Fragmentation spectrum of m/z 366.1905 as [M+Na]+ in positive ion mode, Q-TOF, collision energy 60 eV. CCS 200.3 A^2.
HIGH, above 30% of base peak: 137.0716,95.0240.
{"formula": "C18H25N5O2", "smiles": "CCCn1cc(C(=O)N2CCCCC2c2nnc(C3CCC3)o2)cn1", "name": "2-(5-cyclobutyl-1,3,4-oxadiazol-2-yl)-1-(1-propyl-1H-pyrazole-4-carbonyl)piperidine"}
